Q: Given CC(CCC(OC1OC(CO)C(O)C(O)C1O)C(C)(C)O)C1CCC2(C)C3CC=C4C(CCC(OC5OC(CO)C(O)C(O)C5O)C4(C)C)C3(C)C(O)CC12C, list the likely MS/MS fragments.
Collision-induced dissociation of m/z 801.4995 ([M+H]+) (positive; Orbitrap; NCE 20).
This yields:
**over 30%** 459.3849 [C30H51O3+] 441.3747 [C30H49O2+] 423.3634 [C30H47O+] 203.1804 [C15H23+] 191.1801 [C14H23+] 189.1635 [C14H21+] 145.0494 [C6H9O4+] 127.1115 [C8H15O+] 85.0282 [C4H5O2+]
**5 to 30%** 405.3542 [C30H45+] 187.1486 [C14H19+] 127.0390 [C6H7O3+]
